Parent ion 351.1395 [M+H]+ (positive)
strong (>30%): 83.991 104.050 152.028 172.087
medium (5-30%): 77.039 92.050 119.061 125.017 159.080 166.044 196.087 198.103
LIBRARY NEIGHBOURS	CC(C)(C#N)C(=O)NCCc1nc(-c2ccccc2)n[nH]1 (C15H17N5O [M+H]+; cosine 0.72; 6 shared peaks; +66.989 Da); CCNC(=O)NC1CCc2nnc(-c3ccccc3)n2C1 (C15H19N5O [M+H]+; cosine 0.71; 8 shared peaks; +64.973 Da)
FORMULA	C18H18N6S
FRAGMENTS	198.103 C12H12N3+; 196.087 C12H10N3+; 172.087 C10H10N3+; 159.080 C9H9N3+; 152.028 C6H6N3S+; 125.017 C5H5N2S+; 119.061 C7H7N2+; 77.039 C6H5+
RDBE	13
SMILES	Cc1nsc(N2CCCC(c3n[nH]c(-c4ccccc4)n3)C2)c1C#N
NAME	3-methyl-5-[3-(5-phenyl-1H-1,2,4-triazol-3-yl)piperidin-1-yl]-1,2-thiazole-4-carbonitrile
INSTRUMENT	Bruker timsTOF Pro 2
COLLISION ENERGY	60 eV
CCS	183.2
